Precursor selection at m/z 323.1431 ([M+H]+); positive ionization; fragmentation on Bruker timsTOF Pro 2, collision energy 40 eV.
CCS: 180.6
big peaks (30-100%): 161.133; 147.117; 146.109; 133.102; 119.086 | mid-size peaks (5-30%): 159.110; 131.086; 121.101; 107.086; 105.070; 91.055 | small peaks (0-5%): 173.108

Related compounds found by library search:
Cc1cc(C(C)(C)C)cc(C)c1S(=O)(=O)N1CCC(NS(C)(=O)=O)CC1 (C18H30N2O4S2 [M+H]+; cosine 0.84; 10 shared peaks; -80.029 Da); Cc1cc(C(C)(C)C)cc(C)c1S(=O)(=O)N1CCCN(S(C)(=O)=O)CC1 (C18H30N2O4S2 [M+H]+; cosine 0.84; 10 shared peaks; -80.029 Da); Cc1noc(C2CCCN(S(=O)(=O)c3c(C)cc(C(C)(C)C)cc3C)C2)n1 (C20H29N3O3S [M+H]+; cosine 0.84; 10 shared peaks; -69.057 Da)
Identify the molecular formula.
C16H22N2O3S
Fragment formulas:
161.133 C12H17+, 147.117 C11H15+, 146.109 C11H14+, 107.086 C8H11+, 105.070 C8H9+
Notes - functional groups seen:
sulfonamide; benzene ring
In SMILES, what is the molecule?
Cc1conc1NS(=O)(=O)c1c(C)cc(C(C)(C)C)cc1C
